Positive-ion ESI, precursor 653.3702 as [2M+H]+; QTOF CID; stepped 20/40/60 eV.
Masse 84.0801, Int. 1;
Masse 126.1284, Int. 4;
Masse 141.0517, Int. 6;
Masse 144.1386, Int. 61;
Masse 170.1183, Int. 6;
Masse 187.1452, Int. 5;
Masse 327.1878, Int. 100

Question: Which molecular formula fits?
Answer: C17H24F2N2O2
Question: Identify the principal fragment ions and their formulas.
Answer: 327.1878 C17H25F2N2O2+; 170.1183 C9H16NO2+; 144.1386 C8H18NO+
Question: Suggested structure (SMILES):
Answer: CCC1(CO)CCN(C(=O)NC(C)c2ccc(F)cc2F)CC1
